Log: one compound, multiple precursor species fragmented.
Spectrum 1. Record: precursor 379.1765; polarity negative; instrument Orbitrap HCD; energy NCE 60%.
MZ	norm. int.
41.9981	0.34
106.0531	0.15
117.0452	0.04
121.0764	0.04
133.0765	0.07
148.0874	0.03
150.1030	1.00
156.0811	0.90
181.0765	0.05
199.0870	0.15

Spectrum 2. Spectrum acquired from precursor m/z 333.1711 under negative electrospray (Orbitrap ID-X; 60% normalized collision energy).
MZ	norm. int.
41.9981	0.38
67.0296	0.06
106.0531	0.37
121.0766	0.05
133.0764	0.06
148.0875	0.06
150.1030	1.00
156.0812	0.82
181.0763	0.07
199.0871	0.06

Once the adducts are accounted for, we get 334.1783 from 379.1765 as [M+HCOO]-; 334.1784 from 333.1711 as [M-H]-.
{"formula": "C20H22N4O", "fragments": "from the [M-H]- precursor, 181.0763 C12H9N2-, 156.0812 C11H10N-, 150.1030 C8H12N3-, 106.0531 C6H6N2-, 41.9981 CNO-", "smiles": "O=C(c1ccc(Cc2ccccc2)[nH]1)N1CCCCC1c1ncc[nH]1"}
